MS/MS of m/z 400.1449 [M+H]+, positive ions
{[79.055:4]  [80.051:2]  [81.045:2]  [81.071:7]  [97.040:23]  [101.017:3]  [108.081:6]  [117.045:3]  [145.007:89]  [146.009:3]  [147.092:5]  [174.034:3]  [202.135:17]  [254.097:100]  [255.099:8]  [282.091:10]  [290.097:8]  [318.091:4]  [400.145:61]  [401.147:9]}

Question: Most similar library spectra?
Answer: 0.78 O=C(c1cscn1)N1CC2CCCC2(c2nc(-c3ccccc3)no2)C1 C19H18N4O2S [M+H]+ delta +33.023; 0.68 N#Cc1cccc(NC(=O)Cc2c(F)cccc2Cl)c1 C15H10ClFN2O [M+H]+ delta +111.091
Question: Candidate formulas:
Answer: C14H24F3N5OS2 (+0.5 ppm), C19H21N5O3S (+2.8 ppm), C17H23F2N5S2 (+3.3 ppm); 133 CHNOPSFCl formulas within 10 ppm
Question: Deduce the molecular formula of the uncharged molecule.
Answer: C19H21N5O3S
Question: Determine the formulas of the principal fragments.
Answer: 318.091 C15H16N3O3S+; 290.097 C14H16N3O2S+; 147.092 C9H11N2+; 145.007 C4H5N2O2S+; 117.045 C7H5N2+; 108.081 C7H10N+; 81.071 C6H9+; 79.055 C6H7+
Question: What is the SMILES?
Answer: Cn1nccc1S(=O)(=O)N1CC2CCCC2(c2nc(-c3ccccc3)no2)C1
Question: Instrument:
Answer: Bruker timsTOF Pro 2
Question: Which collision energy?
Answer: stepped 20/40/60 eV
Question: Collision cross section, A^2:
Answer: 189.4
